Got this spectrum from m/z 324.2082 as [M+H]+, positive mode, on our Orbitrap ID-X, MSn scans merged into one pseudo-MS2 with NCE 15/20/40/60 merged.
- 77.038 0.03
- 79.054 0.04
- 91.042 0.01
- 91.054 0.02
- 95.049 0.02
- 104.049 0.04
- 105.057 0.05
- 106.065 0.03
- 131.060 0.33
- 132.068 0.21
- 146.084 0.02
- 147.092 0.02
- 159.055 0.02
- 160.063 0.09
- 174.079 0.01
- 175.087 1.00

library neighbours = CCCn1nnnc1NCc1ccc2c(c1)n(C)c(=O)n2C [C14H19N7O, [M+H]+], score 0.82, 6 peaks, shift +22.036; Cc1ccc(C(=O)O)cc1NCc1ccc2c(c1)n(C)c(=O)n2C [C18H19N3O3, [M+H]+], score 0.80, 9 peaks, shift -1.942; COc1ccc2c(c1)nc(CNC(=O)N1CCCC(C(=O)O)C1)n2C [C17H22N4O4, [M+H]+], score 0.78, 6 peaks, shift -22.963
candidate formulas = C17H26FN3O2 (+0.1 ppm), C10H26FN9S (-2.1 ppm), C19H30ClNO (-2.1 ppm), C14H27F2N3O3 (-3.5 ppm), C20H25N3O (+3.6 ppm); 8 CHNOPSFCl formulas within 5 ppm
formula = C20H25N3O
fragments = 175.087 C10H11N2O+, 132.068 C8H8N2+, 131.060 C8H7N2+
diagnostic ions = 91.054 = benzyl/tropylium, 77.038 = phenyl
smiles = CC(CCc1ccccc1)NCc1ccc2c(c1)n(C)c(=O)n2C
